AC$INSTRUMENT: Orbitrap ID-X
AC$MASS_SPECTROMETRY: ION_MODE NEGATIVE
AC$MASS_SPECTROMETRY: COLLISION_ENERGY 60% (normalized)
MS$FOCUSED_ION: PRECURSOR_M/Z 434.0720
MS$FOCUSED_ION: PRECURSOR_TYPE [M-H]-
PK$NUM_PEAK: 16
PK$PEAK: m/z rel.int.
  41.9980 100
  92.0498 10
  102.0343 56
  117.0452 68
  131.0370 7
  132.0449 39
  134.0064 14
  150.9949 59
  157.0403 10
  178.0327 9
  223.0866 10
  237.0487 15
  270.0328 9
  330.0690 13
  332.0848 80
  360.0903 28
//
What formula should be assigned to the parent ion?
C23H17ClN3O2S-
Major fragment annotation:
360.0903 C21H15ClN3O-; 132.0449 C8H6NO-; 117.0452 C7H5N2-; 102.0343 C7H4N-; 41.9980 CNO-
Formula:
C23H18ClN3O2S
Identify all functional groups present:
amide, lactam, thioether, benzene ring, aryl chloride
In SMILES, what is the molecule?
C(=O)(NN=Cc1ccc(Cl)cc1)c1ccc(N2C(=O)CSC2c2ccccc2)cc1
